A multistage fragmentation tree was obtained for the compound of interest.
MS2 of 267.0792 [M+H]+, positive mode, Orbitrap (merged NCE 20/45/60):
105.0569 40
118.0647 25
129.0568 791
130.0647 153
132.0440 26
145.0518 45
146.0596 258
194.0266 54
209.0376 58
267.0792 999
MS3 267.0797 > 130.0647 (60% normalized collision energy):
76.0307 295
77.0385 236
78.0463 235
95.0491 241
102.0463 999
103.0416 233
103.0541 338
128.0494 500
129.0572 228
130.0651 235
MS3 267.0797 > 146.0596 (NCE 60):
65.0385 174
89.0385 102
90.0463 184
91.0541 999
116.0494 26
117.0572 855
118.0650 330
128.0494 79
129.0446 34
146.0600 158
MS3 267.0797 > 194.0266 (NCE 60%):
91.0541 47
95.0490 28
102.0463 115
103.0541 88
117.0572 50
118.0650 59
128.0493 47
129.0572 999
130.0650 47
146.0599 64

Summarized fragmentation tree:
C12H15N2O3S+ -(C3H7NO3S)-> C9H8N+
C12H15N2O3S+ -(C3H7NO)-> C9H8NO2S+
Molecular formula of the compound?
C12H14N2O3S
Suggested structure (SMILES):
COCCNS(=O)(=O)c1cccc2cnccc12
